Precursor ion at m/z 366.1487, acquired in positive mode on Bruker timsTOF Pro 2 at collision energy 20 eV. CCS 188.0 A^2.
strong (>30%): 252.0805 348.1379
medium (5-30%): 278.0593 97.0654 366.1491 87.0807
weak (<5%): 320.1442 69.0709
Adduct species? [M+H]+
What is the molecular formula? C17H23N3O4S
Structure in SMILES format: CCCC(C)(O)C(=O)N1CCN(S(=O)(=O)c2ccc(C#N)cc2)CC1
